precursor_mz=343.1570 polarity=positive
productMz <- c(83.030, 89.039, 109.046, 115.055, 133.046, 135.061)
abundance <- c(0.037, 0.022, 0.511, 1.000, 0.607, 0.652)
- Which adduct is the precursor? [M+H]+
- Neutral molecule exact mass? 342.1492
- Which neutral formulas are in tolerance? C18H19FN4O2 (+1.5 ppm), C11H24FN4O5P (+8.4 ppm), C16H29Cl2FO2 (-9.2 ppm); 56 CHNOPSFCl formulas within 10 ppm
- Proposed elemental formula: C18H19FN4O2
- Assign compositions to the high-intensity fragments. 135.061 C9H8F+; 133.046 C9H6F+; 109.046 C7H6F+
- Signature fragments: 109.046 = fluorobenzyl
- Substructures: amide, benzene ring, pyrrolidine, pyrimidine, aryl fluoride
- What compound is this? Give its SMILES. Nc1nc(O)cc(C2CCN(C(=O)C3(c4ccccc4F)CC3)C2)n1
- Instrument: Bruker timsTOF Pro 2
- Which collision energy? 60 eV
- CCS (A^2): 174.8
